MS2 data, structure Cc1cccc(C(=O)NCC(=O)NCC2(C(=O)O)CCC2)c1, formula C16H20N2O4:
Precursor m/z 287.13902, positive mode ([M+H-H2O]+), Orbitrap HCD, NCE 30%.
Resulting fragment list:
- [67.05389]=2 <C5H7+>
- [84.08034]=11 <C5H10N+>
- [119.04870]=100 <C8H7O+>
- [148.07521]=5 <C9H10NO+>
- [175.08624]=3 <C10H11N2O+>
- [176.07019]=8 <C10H10NO2+>
- [209.10812]=4
